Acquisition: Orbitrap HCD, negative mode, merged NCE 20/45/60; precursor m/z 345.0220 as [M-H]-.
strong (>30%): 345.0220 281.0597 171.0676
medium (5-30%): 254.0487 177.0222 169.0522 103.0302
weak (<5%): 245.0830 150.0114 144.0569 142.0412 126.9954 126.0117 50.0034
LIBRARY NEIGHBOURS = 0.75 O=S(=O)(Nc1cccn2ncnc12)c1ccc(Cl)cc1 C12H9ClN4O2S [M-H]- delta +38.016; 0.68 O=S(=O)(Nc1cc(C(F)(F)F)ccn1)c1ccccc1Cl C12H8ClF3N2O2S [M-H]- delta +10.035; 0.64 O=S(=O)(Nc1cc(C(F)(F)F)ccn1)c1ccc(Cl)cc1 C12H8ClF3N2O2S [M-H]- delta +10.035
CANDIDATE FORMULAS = C13H5ClF2N8 (-0.3 ppm), C15H11ClN4O2S (+0.4 ppm), C12H9ClF6N2O (-4.3 ppm), C12H17ClF2O3S2 (+4.9 ppm); 73 CHNOPSFCl formulas within 5 ppm
FORMULA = C15H11ClN4O2S
RDBE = 12
SMILES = O=S(=O)(Nc1ccc(-c2cncnc2)cn1)c1cccc(Cl)c1
